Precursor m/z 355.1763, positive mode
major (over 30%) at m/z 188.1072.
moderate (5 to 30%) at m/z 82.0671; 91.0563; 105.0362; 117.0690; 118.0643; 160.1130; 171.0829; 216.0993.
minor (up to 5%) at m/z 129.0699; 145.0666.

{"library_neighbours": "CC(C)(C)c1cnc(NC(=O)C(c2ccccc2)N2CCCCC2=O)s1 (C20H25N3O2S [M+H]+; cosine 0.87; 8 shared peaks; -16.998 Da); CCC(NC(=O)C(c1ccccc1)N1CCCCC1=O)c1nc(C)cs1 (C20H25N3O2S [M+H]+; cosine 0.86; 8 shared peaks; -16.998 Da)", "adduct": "[M+H]+", "neutral_mass": "354.1692", "candidate_formulas": "C19H22N4O3 (-0.5 ppm), C11H24ClFN8O2 (-1.3 ppm), C13H23N8O2P (+2.4 ppm), C16H28F2O4S (+3.9 ppm), C17H29F3S2 (+7.8 ppm); 52 CHNOPSFCl formulas within 10 ppm", "formula": "C19H22N4O3", "smiles": "c1cccc(C(C(=O)Nc2cc(C(N)=O)n(C)c2)N2CCCCC2=O)c1", "name": "1-methyl-4-[2-(2-oxopiperidin-1-yl)-2-phenylacetamido]-1H-pyrrole-2-carboxamide", "instrument": "Bruker timsTOF Pro 2", "collision_energy": "40 eV", "ccs": "266.2"}
